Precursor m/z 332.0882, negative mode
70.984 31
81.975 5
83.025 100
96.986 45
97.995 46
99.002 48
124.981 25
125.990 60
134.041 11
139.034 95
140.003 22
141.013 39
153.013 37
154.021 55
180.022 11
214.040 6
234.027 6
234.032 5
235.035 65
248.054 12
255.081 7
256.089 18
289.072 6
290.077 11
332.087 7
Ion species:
[M-H]-
Which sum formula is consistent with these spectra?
C16H16FN3O2S
Which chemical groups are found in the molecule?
amide, benzene ring, thiazole, aryl fluoride
Molecular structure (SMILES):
CC(=O)Nc1nc(C(=O)N(Cc2ccc(F)cc2)C2CC2)cs1
MS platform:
Bruker timsTOF Pro 2
Which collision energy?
40 eV
CCS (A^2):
179.8
